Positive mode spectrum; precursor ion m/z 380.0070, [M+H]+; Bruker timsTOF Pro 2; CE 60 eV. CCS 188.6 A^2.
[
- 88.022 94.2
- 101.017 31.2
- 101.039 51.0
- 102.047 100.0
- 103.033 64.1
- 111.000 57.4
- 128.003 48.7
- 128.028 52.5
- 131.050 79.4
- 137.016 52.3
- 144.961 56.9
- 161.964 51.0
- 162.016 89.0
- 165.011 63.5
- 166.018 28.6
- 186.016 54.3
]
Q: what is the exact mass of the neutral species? 378.9983. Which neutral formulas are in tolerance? C13H15Cl2N3O2S2 (+3.8 ppm), C10H11FN5O4PS2 (+6.1 ppm), C18H6ClF4NO2 (-6.8 ppm); 165 CHNOPSFCl formulas within 10 ppm. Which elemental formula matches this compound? C13H15Cl2N3O2S2. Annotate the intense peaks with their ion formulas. 186.016 C6H8N3S2+, 165.011 C9H6ClO+, 162.016 C4H8N3S2+, 144.961 C6H3Cl2+, 137.016 C8H6Cl+, 128.028 C4H6N3S+, 111.000 C6H4Cl+. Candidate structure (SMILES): CCNc1nnc(SCC(O)COc2cc(Cl)ccc2Cl)s1.
